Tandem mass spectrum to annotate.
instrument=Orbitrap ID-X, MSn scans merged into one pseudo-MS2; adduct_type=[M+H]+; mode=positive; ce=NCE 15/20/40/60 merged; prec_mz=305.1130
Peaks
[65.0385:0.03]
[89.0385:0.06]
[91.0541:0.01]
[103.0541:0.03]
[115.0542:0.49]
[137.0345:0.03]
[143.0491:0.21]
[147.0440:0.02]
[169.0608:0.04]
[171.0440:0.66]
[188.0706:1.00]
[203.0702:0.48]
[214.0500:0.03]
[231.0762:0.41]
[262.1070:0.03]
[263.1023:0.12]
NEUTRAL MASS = 304.1059
PRECURSOR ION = C15H17N2O5+
FRAGMENTS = 188.0706 C11H10NO2+, 171.0440 C11H7O2+, 115.0542 C9H7+
FORMULA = C15H16N2O5
RDBE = 9
GROUPS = ester, amide, imide, methoxy, urea, benzene ring
SMILES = c1ccc2c(c1)C1C(C(=O)OC)C(C)(NC(=O)N1C(C)=O)O2
NAME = (Chimeric precursor selection)
